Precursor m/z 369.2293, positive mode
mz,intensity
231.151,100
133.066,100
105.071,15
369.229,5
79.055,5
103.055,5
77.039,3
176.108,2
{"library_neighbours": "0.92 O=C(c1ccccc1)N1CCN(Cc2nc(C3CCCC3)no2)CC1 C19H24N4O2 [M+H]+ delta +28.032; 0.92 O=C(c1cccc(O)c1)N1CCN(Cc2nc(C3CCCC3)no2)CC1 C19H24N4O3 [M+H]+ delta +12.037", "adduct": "[M+H]+", "formula": "C21H28N4O2", "precursor_ion": "C21H29N4O2+", "fragments": "231.151 C14H19N2O+, 133.066 C9H9O+, 105.071 C8H9+, 103.055 C8H7+, 79.055 C6H7+", "diagnostic_ions": "77.039 = phenyl", "smiles": "CCc1ccc(C(=O)N2CCN(Cc3nc(C4CCCC4)no3)CC2)cc1", "name": "1-[(3-cyclopentyl-1,2,4-oxadiazol-5-yl)methyl]-4-(4-ethylbenzoyl)piperazine", "instrument": "Bruker timsTOF Pro 2", "collision_energy": "20/40/60 eV combined", "ccs": "201.3"}
